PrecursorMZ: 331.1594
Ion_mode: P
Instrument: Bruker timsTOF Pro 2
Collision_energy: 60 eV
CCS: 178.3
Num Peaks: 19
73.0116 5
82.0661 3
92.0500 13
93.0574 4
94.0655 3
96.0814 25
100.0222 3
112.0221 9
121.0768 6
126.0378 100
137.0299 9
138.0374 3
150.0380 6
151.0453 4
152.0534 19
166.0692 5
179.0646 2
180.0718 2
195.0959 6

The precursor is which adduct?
[M+H]+
Composition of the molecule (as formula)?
C17H22N4OS
Which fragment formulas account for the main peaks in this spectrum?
152.0534 C8H10NS+; 126.0378 C6H8NS+; 96.0814 C6H10N+
State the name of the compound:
2-[3-(4-methyl-1,3-thiazol-2-yl)piperidin-1-yl]-N-[(pyridin-3-yl)methyl]acetamide
Which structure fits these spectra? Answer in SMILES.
Cc1csc(C2CCCN(CC(=O)NCc3cccnc3)C2)n1
